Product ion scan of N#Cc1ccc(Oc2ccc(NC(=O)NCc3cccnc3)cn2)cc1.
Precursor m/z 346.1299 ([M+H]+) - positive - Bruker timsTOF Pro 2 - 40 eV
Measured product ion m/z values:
+++ (above 30% of base peak):
135.056 [C7H7N2O+], 238.062 [C13H8N3O2+]
++ (5-30%):
93.058 [C6H7N+], 109.077 [C6H9N2+], 119.025 [C6H3N2O+], 212.082 [C12H10N3O+]
+ (below 5%):
92.050 [C6H6N+], 93.046 [C5H5N2+], 210.067 [C12H8N3O+]
Ion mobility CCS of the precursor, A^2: 200.4
